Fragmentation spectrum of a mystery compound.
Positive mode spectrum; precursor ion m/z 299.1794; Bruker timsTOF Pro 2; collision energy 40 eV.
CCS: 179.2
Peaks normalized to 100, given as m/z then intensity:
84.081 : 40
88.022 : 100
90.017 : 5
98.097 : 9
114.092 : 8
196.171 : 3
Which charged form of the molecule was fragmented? [M+H]+. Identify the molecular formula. C15H26N2O2S. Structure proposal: O=C(C1CSCN1)N1CCC(OCC2CCCC2)CC1.
